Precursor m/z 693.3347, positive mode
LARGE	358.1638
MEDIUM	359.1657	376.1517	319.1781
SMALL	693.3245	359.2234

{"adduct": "[2M+Na]+", "neutral_mass": "335.1733", "formula": "C18H25NO5", "precursor_ion": "C36H50N2NaO10+", "instrument": "Bruker timsTOF Pro 2", "collision_energy": "20 eV", "ccs": "264.8"}
